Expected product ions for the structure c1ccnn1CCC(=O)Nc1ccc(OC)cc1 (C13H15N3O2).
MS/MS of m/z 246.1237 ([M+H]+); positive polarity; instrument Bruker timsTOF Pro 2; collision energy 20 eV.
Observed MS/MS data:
m/z = 178.087 height = 100, m/z = 123.055 height = 41, m/z = 160.075 height = 9, m/z = 136.077 height = 3, m/z = 69.045 height = 2
Collision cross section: 156.3
